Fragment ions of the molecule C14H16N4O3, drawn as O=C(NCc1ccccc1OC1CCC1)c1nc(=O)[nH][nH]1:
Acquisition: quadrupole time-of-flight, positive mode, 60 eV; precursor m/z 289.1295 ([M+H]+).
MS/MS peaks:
>30%: m/z 112.015 [C3H2N3O2+] 91.055 [C7H7+] 77.040 [C6H5+] 107.050 [C7H7O+]
5-30%: m/z 105.071 [C8H9+] 79.056 [C6H7+] 131.050 [C9H7O+] 103.056 [C8H7+] 145.065 [C10H9O+] 84.020 [C2H2N3O+] 133.065 [C9H9O+] 115.055 [C9H7+]
<5%: m/z 132.057 128.064 [C10H8+] 127.054 [C10H7+] 146.073 116.063 [C9H8+] 121.065 [C8H9O+] 119.050 [C8H7O+] 117.070 [C9H9+]
